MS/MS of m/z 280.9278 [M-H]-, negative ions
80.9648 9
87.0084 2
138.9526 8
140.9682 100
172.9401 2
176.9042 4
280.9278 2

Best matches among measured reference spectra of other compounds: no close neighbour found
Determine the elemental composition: C4H10O6S4
Identify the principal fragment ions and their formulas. 140.9682 C2H5O3S2-; 138.9526 C2H3O3S2-; 80.9648 HO3S-
Putative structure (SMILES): O=S(=O)(O)CCSSCCS(=O)(=O)O
Instrument: Orbitrap ID-X
Energy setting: 30% (normalized)
